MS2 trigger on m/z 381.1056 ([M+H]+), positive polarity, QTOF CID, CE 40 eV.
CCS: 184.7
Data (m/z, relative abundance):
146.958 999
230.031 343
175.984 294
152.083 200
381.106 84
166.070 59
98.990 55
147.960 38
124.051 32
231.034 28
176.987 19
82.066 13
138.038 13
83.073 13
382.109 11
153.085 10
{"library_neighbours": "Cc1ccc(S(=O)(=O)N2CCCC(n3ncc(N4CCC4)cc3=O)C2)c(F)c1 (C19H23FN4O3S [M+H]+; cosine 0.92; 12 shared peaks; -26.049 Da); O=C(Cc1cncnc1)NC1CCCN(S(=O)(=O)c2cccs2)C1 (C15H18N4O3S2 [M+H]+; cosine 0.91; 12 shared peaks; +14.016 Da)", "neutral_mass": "380.0977", "formula": "C16H20N4O3S2", "smiles": "O=c1cc(N2CCC2)cnn1C1CCCN(S(=O)(=O)c2cccs2)C1"}
